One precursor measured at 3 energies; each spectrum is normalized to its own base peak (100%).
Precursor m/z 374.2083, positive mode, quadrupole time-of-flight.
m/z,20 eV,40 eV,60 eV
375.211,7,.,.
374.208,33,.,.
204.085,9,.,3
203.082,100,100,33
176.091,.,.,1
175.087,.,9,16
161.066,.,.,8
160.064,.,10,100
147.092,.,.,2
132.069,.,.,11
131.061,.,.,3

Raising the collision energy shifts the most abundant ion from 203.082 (C11H11N2O2+) to 160.064 (C9H8N2O+).
ADDUCT: [M+H]+
FRAGMENTS: 203.082 C11H11N2O2+; 175.087 C10H11N2O+; 160.064 C9H8N2O+; 132.069 C8H8N2+
FORMULA: C20H27N3O4
SMILES: CC1C(=O)Nc2cc(C(=O)N3CCOCC4(CCOCC4)C3)ccc2N1C
